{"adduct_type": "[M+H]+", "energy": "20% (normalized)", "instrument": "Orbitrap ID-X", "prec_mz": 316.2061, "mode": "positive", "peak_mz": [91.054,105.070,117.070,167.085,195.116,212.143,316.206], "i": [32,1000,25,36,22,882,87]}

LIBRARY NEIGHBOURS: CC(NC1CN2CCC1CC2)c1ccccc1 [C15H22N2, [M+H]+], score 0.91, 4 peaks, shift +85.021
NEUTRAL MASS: 315.1987
CANDIDATE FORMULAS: C23H25N (+0.4 ppm), C15H26F5N (+0.9 ppm), C13H23F2N7 (+1.7 ppm), C10H24F3N7O (-2.0 ppm), C20H26FNO (-3.2 ppm); 7 CHNOPSFCl formulas within 5 ppm
FORMULA: C23H25N
FRAGMENTS: 212.143 C15H18N+, 167.085 C13H11+, 105.070 C8H9+, 91.054 C7H7+
CLASS: Diphenylmethanes
NAME: fendiline
SMILES: c1ccccc1C(C)NCCC(c1ccccc1)c1ccccc1
